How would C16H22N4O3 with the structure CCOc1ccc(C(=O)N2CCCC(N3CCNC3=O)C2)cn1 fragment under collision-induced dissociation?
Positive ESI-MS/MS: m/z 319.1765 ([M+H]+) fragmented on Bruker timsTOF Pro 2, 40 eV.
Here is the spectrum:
94.0296  0.089 (C5H4NO+)
122.0245  1.000 (C6H4NO2+)
150.0556  0.419 (C8H8NO2+)
